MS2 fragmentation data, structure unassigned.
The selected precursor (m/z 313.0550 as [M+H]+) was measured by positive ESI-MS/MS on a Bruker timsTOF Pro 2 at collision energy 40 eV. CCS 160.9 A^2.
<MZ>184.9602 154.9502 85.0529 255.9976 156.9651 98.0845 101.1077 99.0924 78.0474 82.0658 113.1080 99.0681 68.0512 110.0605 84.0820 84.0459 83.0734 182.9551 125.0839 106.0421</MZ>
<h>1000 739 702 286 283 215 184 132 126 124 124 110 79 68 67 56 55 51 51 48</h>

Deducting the [M+H]+ adduct from the precursor gives 313.0550 - 1.0073 = 312.0477 Da.
The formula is C13H17BrN2O2 (+1.2 ppm, RDBE 6).
Product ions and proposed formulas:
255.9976 C10H11BrNO2+, loss of C3H7N
184.9602 C7H6BrO+, loss of C6H12N2O
156.9651 C6H6Br+, loss of C7H12N2O2
154.9502 C6H4Br+, loss of C7H14N2O2
101.1077 C5H13N2+, loss of C8H5BrO2
99.0924 C5H11N2+, loss of C8H7BrO2
98.0845 C5H10N2+, loss of C8H8BrO2
85.0529 C4H7NO+, loss of C9H11BrNO
78.0474 C6H6+, loss of C7H12BrN2O2
Structural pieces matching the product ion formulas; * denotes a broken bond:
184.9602 *COc1cccc(Br)c1
156.9651 *c1cccc(Br)c1
154.9502 *c1cccc(Br)c1
101.1077 *N1CCNC(C)C1
Solution: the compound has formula C13H17BrN2O2 and SMILES CC1CN(C(=O)COc2cccc(Br)c2)CCN1.
